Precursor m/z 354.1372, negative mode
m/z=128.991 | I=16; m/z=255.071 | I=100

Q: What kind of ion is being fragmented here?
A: [M-H]-
Q: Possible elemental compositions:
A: C14H27Cl2N3O3 (+4.3 ppm), C10H25N7O3S2 (-4.4 ppm), C17H23ClFN3O2 (-5.1 ppm), C10H22F5N5OS (-5.8 ppm); 56 CHNOPSFCl formulas within 10 ppm
Q: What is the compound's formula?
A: C17H23ClFN3O2
Q: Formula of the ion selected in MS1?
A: C17H22ClFN3O2-
Q: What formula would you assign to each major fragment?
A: 255.071 C12H13ClFN2O-; 128.991 C6H3ClF-
Q: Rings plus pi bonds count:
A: 7
Q: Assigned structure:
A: CC(C)(C)NC(=O)N1CCC(NC(=O)c2ccc(F)c(Cl)c2)CC1
Q: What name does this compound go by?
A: N-tert-butyl-4-(3-chloro-4-fluorobenzamido)piperidine-1-carboxamide
Q: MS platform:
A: Bruker timsTOF Pro 2
Q: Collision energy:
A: stepped 20/40/60 eV
Q: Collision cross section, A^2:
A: 196.1
